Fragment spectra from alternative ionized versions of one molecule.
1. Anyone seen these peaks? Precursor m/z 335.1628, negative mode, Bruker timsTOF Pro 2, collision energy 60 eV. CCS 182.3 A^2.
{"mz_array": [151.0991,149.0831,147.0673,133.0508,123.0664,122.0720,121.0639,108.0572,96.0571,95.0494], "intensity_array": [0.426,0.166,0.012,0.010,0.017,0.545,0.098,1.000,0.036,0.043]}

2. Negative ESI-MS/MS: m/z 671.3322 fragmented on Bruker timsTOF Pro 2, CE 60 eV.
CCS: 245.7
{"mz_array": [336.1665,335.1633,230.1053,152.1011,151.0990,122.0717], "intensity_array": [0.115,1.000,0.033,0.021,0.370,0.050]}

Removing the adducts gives 336.1701 from 335.1628 as [M-H]-; 336.1697 from 671.3322 as [2M-H]-.
Question: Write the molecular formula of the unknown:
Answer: C18H20N6O
Question: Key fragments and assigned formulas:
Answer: from the [M-H]- precursor, 151.0991 C7H11N4-, 149.0831 C7H9N4-, 122.0720 C6H8N3-, 108.0572 C5H6N3-, 96.0571 C4H6N3-
Question: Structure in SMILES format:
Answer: Cc1nc(C2CCN(C(=O)c3cnn(Cc4ccccc4)c3)C2)n[nH]1
